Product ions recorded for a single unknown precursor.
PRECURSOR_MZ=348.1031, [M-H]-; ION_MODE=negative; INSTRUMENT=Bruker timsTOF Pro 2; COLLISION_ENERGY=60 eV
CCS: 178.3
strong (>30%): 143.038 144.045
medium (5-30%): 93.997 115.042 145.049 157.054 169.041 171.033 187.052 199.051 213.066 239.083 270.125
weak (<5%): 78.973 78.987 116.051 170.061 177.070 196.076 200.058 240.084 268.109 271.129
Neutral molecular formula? C16H19N3O4S. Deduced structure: CS(=O)(=O)N1CCCC1CNC(=O)c1c[nH]c2ccccc2c1=O.
